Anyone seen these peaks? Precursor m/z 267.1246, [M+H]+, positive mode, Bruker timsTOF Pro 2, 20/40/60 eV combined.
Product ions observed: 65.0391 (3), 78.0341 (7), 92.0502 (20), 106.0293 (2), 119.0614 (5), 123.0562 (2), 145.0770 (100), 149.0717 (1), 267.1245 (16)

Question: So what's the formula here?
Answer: C15H14N4O
Question: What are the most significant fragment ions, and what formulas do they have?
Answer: 145.0770 C9H9N2+; 119.0614 C7H7N2+; 78.0341 C5H4N+
Question: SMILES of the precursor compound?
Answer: CC(NC(=O)c1ccccn1)c1nc2ccccc2[nH]1
